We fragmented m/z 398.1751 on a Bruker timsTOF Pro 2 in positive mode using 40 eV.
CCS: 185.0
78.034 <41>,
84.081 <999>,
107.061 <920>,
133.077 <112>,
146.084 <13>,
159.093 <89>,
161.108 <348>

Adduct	[M+H]+
Formula	C21H24ClN5O
Smiles	CN(CCc1nc(-c2ccc(Cl)cc2)no1)C1CCN(c2ccccn2)CC1
